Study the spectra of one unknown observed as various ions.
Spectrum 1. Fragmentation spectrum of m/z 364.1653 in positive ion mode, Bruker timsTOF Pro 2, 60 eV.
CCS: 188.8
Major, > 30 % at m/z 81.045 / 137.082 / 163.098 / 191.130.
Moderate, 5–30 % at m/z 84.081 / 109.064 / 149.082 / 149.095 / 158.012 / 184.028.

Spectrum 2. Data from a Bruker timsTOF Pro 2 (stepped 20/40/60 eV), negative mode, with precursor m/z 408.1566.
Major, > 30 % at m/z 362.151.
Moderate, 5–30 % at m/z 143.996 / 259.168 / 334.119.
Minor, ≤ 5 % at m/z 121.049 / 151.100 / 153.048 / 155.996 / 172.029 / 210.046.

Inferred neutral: 363.1580 from 364.1653 as [M+H]+, 363.1584 from 408.1566 as [M+HCOO]-
{"formula": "C16H22ClN7O", "fragments": "from the [M+H]+ precursor, 191.130 C10H15N4+; 163.098 C8H11N4+; 149.082 C7H9N4+; 137.082 C6H9N4+; 81.045 C4H5N2+", "name": "5-chloro-4-ethoxy-N-({1-[6-(methylamino)pyrimidin-4-yl]pyrrolidin-2-yl}methyl)pyrimidin-2-amine", "smiles": "CCOc1nc(NCC2CCCN2c2cc(NC)ncn2)ncc1Cl"}
